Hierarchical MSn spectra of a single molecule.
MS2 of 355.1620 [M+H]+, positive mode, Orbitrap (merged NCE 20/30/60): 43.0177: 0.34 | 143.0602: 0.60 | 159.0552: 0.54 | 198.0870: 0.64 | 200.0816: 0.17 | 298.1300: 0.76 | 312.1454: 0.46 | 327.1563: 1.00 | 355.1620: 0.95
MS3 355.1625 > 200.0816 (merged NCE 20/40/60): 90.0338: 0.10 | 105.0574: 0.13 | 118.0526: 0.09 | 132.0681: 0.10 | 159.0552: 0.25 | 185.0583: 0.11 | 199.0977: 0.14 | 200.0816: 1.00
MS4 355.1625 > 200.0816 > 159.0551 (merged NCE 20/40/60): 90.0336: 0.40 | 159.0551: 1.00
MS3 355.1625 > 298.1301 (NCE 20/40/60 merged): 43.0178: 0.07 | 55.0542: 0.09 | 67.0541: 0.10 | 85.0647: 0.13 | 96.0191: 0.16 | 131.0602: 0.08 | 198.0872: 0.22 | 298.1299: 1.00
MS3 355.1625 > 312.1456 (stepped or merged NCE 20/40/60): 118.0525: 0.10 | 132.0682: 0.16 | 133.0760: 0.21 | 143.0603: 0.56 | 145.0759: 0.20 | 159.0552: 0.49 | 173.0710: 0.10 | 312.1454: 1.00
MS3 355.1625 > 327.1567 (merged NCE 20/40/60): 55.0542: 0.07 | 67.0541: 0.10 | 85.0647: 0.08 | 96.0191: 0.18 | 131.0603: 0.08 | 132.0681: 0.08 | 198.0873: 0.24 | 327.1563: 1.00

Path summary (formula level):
C16H19N8O2+ -(N2)-> C16H19N6O2+
formula	C16H18N8O2
smiles	Cn1nnnc1-c1cccc(NC(=O)c2cn(CC3(C)COC3)nn2)c1
